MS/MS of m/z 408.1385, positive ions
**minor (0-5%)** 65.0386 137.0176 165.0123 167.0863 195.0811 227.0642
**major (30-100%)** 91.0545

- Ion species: [M+H]+
- Give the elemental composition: C22H21N3O3S
- Name: N-{[4-(benzyloxy)-3-methoxyphenyl]methyl}-2-{imidazo[2,1-b][1,3]thiazol-6-yl}acetamide
- SMILES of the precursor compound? COc1cc(CNC(=O)Cc2cn3ccsc3n2)ccc1OCc1ccccc1
- Instrument: Bruker timsTOF Pro 2
- Which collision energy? 40 eV
- Collision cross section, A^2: 204.0
